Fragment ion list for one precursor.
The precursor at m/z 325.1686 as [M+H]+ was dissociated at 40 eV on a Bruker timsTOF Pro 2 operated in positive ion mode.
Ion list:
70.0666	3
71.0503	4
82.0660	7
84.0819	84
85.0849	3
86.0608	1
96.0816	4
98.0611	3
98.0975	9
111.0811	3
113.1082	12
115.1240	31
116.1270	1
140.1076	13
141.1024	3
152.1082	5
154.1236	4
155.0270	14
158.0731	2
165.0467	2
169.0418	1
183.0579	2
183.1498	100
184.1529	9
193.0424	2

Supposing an [M+H]+ ion, M works out to 325.1686 - 1.0073 = 324.1613 Da.
Mass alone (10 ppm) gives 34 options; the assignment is C17H25ClN2O2, error +2.7 ppm, RDBE 6.
Product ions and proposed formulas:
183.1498 C10H19N2O+, loss of C7H7ClO
155.0270 C8H8ClO+, loss of C9H18N2O
140.1076 C8H14NO+, loss of C9H12ClNO
115.1240 C6H15N2+, loss of C11H11ClO2
84.0819 C5H10N+, loss of C12H16ClNO2
Fragment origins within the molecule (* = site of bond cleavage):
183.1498 *CCCC(=O)N1CCC(CNC)C1
155.0270 *COc1ccc(Cl)c(C)c1
115.1240 *N1CCC(CNC)C1
Pretty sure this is 4-(4-chloro-3-methylphenoxy)-1-{3-[(methylamino)methyl]pyrrolidin-1-yl}butan-1-one, C17H25ClN2O2, SMILES CNCC1CCN(C(=O)CCCOc2ccc(Cl)c(C)c2)C1.
